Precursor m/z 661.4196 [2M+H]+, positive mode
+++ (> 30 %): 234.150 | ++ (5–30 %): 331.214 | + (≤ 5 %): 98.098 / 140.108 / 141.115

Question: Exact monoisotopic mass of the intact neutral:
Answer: 330.2056
Question: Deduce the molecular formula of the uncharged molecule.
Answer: C18H26N4O2
Question: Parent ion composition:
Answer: C36H53N8O4+
Question: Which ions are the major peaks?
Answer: 331.214 C18H27N4O2+; 234.150 C14H20NO2+
Question: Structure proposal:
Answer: Cc1nnc(CN2CC(COc3ccccc3)OC(C)(C)C2)n1C
Question: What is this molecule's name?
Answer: 4-[(4,5-dimethyl-4H-1,2,4-triazol-3-yl)methyl]-2,2-dimethyl-6-(phenoxymethyl)morpholine
Question: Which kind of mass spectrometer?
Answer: Bruker timsTOF Pro 2
Question: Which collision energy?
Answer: 60 eV
Question: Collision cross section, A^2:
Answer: 247.7
